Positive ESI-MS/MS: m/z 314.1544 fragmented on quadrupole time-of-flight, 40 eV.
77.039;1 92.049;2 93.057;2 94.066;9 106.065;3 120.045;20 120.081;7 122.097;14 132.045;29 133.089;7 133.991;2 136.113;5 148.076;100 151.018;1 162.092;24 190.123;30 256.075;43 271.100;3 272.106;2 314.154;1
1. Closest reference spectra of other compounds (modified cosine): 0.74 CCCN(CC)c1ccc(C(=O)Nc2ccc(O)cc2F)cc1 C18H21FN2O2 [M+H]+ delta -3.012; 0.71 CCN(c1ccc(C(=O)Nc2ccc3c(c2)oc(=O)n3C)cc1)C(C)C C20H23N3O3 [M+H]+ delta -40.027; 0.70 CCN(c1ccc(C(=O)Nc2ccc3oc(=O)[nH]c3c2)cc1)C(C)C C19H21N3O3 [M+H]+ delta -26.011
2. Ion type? [M+H]+
3. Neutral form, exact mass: 313.1460
4. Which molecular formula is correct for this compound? C14H23N3O3S
5. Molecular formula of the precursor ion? C14H24N3O3S+
6. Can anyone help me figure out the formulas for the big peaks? 256.075 C10H14N3O3S+, 190.123 C12H16NO+, 162.092 C10H12NO+, 148.076 C9H10NO+, 132.045 C8H6NO+
7. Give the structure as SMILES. CCCN(CC)c1ccc(C(=O)NCCS(N)(=O)=O)cc1
